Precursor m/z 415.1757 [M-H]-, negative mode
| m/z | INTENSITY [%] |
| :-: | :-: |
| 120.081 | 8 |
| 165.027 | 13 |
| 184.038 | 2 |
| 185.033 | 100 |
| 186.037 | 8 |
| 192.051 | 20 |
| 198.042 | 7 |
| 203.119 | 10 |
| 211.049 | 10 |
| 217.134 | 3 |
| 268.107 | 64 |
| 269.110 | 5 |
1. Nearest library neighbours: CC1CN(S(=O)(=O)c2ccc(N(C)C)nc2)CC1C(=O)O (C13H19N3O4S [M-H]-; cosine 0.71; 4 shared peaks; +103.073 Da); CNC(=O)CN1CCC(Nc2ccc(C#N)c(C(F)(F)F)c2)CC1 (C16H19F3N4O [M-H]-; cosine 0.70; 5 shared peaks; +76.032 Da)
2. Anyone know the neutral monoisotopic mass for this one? 416.1824
3. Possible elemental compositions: C14H25ClF4N8 (+0.7 ppm), C22H23F3N4O (+1.4 ppm), C12H27ClF2N10S (+7.8 ppm), C22H29N2O4P (-8.5 ppm); 129 CHNOPSFCl formulas within 10 ppm
4. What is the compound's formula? C22H23F3N4O
5. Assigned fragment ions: 268.107 C13H13F3N3-; 211.049 C10H6F3N2-; 203.119 C12H15N2O-; 198.042 C9H5F3N2-; 192.051 C10H6F2N2-; 185.033 C8H4F3N2-; 165.027 C8H3F2N2-; 120.081 C8H10N-
6. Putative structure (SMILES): FC(F)(F)c1ccc(N2CCN(CC(=O)Nc3c(C)cccc3C)CC2)c(C#N)c1
7. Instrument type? Bruker timsTOF Pro 2
8. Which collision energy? 40 eV
9. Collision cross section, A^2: 201.3
